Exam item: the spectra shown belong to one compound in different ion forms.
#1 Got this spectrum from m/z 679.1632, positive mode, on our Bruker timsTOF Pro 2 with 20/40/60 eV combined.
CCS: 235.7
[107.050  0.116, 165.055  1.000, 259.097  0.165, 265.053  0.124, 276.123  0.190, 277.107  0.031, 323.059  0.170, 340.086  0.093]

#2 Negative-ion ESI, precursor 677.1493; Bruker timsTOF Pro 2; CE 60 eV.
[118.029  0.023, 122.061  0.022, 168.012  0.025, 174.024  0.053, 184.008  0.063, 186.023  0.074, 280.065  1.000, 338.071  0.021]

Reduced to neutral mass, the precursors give 339.0780 from 679.1632 as [2M+H]+, 339.0783 from 677.1493 as [2M-H]-.
formula	C15H17NO6S
fragments	from the [2M+H]+ precursor, 340.086 C15H18NO6S+, 323.059 C15H15O6S+, 265.053 C13H13O4S+, 165.055 C9H9O3+, 107.050 C7H7O+
smiles	Cc1cc(S(=O)(=O)NCc2cccc(OCC(=O)O)c2)c(C)o1
